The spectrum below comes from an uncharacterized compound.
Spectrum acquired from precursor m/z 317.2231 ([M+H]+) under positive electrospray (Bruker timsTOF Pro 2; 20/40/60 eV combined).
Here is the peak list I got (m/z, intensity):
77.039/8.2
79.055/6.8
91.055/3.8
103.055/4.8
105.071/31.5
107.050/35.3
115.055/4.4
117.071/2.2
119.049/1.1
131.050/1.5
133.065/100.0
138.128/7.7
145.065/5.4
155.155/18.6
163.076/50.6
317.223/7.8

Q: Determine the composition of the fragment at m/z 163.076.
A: C10H11O2+
Q: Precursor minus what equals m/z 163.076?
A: C9H18N2
Q: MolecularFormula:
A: C19H28N2O2
Q: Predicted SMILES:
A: OCC1COc2ccccc2C1NC1CCN(CC2CC2)CC1
